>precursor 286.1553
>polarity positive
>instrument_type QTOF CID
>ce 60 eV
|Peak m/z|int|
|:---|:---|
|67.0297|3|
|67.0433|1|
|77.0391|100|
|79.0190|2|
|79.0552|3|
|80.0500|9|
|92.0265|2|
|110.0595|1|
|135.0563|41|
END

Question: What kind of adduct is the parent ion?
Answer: [M+H]+
Question: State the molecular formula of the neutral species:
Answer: C16H19N3O2
Question: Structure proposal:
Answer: CCCOc1cccc(NC(=O)c2cc(C3CC3)[nH]n2)c1
